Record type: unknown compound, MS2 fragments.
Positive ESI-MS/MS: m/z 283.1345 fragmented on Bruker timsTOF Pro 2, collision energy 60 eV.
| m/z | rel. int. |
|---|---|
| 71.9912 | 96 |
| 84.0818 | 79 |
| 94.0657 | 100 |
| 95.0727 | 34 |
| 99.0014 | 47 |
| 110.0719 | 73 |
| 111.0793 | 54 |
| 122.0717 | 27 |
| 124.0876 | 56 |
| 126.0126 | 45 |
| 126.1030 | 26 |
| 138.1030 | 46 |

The [M+H]+ assignment implies a neutral mass of 283.1345 - 1.0073 = 282.1272 Da.
How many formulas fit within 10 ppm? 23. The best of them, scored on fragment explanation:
C8H19FN6O2S -0.7 ppm, 96%
C9H23N4O2PS -2.5 ppm, 89%
C11H18N6OS +3.3 ppm, 100%
C8H16F2N6O3 +7.2 ppm, 82%
With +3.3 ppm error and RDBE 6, C11H18N6OS fits the fragments better than the alternatives.
Interpretation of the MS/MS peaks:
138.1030 C7H12N3+, loss of C4H7N3OS
126.1030 C6H12N3+, loss of C5H7N3OS
126.0126 C4H4N3S+, loss of C7H15N3O
124.0876 C6H10N3+, loss of C5H9N3OS
122.0717 C6H8N3+, loss of C5H11N3OS
110.0719 C5H8N3+, loss of C6H11N3OS
99.0014 C3H3N2S+, loss of C8H16N4O
Formula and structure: C11H18N6OS; COCc1nsc(NCc2nnc(C(C)C)n2C)n1
